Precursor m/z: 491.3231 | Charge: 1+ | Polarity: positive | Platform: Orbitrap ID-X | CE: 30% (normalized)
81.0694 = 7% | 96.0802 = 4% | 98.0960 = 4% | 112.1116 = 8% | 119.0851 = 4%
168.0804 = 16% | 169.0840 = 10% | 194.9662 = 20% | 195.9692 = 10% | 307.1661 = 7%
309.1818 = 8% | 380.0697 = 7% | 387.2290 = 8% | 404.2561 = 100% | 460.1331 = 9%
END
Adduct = [M+H]+
Formula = C27H38N8O
Rdbe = 13
Smiles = C1(n2cnc3c(Nc4ccc(CN5CCOCC5)cc4)nc(NC4CCC(N)CC4)nc32)CCCC1
Name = FLT3-IN-3
